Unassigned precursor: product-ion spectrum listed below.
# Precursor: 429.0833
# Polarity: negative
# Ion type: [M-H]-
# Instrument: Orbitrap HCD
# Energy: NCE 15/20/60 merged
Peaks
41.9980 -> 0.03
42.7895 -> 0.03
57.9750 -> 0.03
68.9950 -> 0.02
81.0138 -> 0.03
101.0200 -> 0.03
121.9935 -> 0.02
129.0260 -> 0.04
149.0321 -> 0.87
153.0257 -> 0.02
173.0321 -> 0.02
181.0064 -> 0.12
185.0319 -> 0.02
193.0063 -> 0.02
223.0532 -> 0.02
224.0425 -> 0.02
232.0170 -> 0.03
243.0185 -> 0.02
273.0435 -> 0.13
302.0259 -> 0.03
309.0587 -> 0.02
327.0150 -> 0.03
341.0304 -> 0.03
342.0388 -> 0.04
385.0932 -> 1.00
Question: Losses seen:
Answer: CO2 (carbon dioxide) to 385.0932
Question: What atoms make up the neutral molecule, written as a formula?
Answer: C17H17F3N4O4S
Question: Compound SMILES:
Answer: Cc1[nH]nc(C(F)(F)F)c1Cc1sc2c(c1C(=O)O)c(=O)n(C)c(=O)n2C(C)C
